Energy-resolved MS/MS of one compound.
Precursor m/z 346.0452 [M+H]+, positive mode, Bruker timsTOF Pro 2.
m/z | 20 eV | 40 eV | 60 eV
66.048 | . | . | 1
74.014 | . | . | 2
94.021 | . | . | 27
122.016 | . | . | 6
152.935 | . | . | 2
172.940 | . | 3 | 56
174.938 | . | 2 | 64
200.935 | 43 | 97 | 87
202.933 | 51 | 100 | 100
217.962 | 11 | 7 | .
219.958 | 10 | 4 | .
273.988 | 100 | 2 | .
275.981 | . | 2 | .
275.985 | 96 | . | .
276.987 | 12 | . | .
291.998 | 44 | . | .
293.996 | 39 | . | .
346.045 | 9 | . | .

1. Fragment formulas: 291.998 C10H12BrFNO3+; 273.988 C10H10BrFNO2+; 217.962 C7H6BrFNO+; 200.935 C7H3BrFO+; 172.940 C6H3BrF+; 94.021 C6H3F+
2. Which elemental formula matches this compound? C14H17BrFNO3
3. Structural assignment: O=C(NCC(O)COCC1CC1)c1c(F)cccc1Br
4. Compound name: 2-bromo-N-[3-(cyclopropylmethoxy)-2-hydroxypropyl]-6-fluorobenzamide
